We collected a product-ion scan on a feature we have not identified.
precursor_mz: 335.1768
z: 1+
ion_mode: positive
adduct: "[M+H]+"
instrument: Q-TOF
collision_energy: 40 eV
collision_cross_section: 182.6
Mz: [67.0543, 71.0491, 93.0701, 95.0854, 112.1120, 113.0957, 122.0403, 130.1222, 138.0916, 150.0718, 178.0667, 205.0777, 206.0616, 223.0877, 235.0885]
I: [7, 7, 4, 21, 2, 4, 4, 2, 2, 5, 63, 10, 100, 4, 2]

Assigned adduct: [M+H]+. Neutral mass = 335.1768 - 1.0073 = 334.1695 Da.
formula_candidates=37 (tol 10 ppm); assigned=C18H23FN2O3; error=+0.8 ppm; rdbe=8
MS2 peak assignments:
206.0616 C11H9FNO2+, loss of C7H15NO
205.0777 C11H10FN2O+, loss of C7H14O2
178.0667 C10H9FNO+, loss of C8H15NO2
95.0854 C7H11+, loss of C11H13FN2O3
67.0543 C5H7+, loss of C13H17FN2O3
Substructures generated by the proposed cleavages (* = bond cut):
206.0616 *C(=O)C1CCN(c2ccc(F)cc2)C1=O
178.0667 *C1CCN(c2ccc(F)cc2)C1=O
Formula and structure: C18H23FN2O3; O=C(NCCC1CCCCO1)C1CCN(c2ccc(F)cc2)C1=O
Configuration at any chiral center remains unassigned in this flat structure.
